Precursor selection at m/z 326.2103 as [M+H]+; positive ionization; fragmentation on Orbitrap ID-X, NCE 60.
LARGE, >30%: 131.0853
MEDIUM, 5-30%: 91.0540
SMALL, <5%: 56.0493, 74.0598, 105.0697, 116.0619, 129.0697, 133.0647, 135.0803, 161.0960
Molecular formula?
C21H27NO2
Can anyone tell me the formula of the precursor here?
C21H28NO2+
Major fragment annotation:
131.0853 C10H11+, 129.0697 C10H9+, 105.0697 C8H9+, 91.0540 C7H7+, 56.0493 C3H6N+
Diagnostic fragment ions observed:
91.0540 = benzyl/tropylium
Q: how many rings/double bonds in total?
9
Which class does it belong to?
Tetralins
Contained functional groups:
alcohol; secondary amine; benzene ring
Tentative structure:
CCc1ccccc1OCC(O)CNC1CCCc2ccccc21
